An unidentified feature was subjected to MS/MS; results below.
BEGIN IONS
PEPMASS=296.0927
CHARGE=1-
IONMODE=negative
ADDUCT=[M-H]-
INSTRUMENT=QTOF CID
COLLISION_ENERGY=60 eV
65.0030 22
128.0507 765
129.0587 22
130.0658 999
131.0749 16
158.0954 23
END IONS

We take [M-H]-, so the intact neutral weighs 296.0927 + 1.0073 = 297.1000 Da.
Formula: C17H15NO4, -0.4 ppm, RDBE 11 (one of 37 candidates at 10 ppm).
Sub-formulas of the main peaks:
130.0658 C9H8N-, loss of C8H6O4
128.0507 C9H6N-, loss of C8H8O4
The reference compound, O=C(O)c1coc(C(=O)N2CC3(CCC3)c3ccccc32)c1, has the formula C17H15NO4.
